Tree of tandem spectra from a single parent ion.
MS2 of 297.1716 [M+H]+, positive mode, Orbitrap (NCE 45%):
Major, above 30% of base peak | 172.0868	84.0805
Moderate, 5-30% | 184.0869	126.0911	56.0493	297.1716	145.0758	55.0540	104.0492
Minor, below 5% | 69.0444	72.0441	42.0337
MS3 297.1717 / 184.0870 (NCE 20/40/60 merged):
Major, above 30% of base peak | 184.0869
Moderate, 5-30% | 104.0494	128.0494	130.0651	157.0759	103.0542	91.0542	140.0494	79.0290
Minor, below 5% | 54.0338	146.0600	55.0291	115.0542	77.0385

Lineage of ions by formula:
C17H21N4O+, minus C6H11NO gives C11H10N3+
1. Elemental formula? C17H20N4O
2. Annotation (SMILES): CC(=O)N1CCC(Nc2cc(-c3ccccc3)ncn2)CC1
